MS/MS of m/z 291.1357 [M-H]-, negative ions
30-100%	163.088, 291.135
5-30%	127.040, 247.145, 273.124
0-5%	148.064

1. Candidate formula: C15H20N2O4
2. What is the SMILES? c1cc(NC(=O)CC(C)(C)C(=O)O)ccc1C(=O)N(C)C
3. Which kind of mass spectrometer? Bruker timsTOF Pro 2
4. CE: 20 eV
5. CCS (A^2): 177.5
